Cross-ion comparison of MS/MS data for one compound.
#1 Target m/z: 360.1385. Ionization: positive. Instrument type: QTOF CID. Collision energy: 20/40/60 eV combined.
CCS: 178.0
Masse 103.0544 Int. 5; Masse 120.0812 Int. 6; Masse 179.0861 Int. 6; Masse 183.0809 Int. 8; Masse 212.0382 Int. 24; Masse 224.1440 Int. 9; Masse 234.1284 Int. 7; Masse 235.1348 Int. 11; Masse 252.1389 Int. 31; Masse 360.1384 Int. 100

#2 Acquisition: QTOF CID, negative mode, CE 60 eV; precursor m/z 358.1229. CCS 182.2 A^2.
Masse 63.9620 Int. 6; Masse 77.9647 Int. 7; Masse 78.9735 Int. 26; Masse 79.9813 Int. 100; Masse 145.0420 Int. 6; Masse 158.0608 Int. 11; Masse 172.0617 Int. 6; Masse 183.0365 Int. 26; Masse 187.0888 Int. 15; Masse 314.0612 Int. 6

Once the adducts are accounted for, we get 359.1312 from 360.1385 as [M+H]+; 359.1302 from 358.1229 as [M-H]-.
Which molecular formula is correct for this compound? C18H21N3O3S. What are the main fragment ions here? from the [M-H]- precursor, 183.0365 C8H9NO2S-; 145.0420 C8H5N2O-; 79.9813 H2NO2S-; 78.9735 HNO2S-; 77.9647 NO2S-. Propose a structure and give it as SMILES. c1ccncc1C1CCCN1C(=O)c1cc(S(N)(=O)=O)cc(C)c1C.
